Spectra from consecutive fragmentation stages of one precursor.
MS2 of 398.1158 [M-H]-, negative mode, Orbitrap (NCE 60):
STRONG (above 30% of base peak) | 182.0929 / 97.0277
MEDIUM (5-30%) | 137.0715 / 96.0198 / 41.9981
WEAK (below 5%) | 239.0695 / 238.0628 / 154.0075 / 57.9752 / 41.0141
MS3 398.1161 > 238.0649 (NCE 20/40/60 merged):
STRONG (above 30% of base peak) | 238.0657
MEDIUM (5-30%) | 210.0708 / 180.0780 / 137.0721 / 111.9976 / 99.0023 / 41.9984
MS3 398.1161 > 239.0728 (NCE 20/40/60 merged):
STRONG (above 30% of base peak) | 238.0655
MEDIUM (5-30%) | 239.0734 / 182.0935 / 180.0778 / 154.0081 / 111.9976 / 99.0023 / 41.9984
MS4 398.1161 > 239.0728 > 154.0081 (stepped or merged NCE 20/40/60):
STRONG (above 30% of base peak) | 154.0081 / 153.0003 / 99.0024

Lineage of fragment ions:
C18H19F3N3O2S- -(C8H7F3)-> C10H12N3O2S-
- Based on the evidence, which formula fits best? C18H20F3N3O2S
- Top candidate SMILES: NC(C(=O)Nc1ncc(Cc2ccc(C(F)(F)F)cc2)s1)C1CCOCC1
